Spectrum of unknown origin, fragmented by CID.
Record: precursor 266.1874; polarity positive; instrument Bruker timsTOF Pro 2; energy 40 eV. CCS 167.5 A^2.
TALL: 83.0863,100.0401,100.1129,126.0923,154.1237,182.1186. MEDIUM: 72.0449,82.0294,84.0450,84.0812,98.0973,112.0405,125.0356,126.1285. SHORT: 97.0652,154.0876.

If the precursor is [M+H]+, then M = 266.1874 - 1.0073 = 265.1801 Da.
Entry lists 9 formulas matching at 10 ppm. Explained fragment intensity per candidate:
C11H24FN3O3 -0.2 ppm, 29%
C14H23N3O2 +4.1 ppm, 100%
C9H24ClN7 +7.4 ppm, 40%
C7H20FN9O +10.0 ppm, 36%
With C14H23N3O2, the peak at m/z 154.1237 becomes C9H16NO+; with C9H24ClN7 it stays unassigned.
Taking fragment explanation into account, C14H23N3O2 ranks highest (+4.1 ppm; RDBE 5).
Key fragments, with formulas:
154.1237 C9H16NO+, loss of C5H8N2O
126.1285 C8H16N+, loss of C6H8N2O2
126.0923 C7H12NO+, loss of C7H12N2O
125.0356 C5H5N2O2+, loss of C9H19N
100.1129 C6H14N+, loss of C8H10N2O2
98.0973 C6H12N+, loss of C8H12N2O2
83.0863 C6H11+, loss of C8H13N3O2
Substructure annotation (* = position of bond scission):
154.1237 *CCC(=O)N1CCC(C)(C)C1
126.0923 *C(=O)N1CCC(C)(C)C1
125.0356 *C(=O)CCc1nc(*)no1
100.1129 *N1CCC(C)(C)C1
Answer: C14H23N3O2, CC(C)c1noc(CCC(=O)N2CCC(C)(C)C2)n1
